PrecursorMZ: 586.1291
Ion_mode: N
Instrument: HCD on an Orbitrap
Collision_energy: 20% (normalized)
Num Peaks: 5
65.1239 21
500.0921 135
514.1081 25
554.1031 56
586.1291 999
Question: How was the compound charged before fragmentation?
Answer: [M-H]-
Question: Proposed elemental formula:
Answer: C32H27Cl2N3O4
Question: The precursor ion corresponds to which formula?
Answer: C32H26Cl2N3O4-
Question: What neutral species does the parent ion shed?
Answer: CH4O (methanol) to 554.1031
Question: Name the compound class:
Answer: Pyrazoles
Question: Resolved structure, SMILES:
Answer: COc1ccc2cc(-c3cc(-c4cc(Cl)cc(Cl)c4)nn3C(C)c3ccc(C(=O)NCCC(=O)O)cc3)ccc2c1
